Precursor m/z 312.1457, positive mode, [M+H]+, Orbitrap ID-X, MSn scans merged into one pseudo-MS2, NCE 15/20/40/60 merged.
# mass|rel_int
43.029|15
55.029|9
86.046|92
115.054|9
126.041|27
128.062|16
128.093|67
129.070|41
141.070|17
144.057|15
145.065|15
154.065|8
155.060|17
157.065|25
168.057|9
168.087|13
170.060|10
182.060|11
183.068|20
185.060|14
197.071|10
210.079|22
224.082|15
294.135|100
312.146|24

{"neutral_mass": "311.1382", "formula": "C16H17N5O2", "fragments": "294.135 C16H16N5O+; 183.068 C12H9NO+; 157.065 C11H9O+; 141.070 C11H9+; 129.070 C10H9+; 128.093 C4H10N5+; 126.041 C3H4N5O+; 86.046 CH4N5+", "smiles": "CCCn1nnc(NC(=O)COc2ccc3ccccc3c2)n1", "name": "2-(2-naphthyloxy)-N-(2-propyl-2H-tetraazol-5-yl)acetamide"}
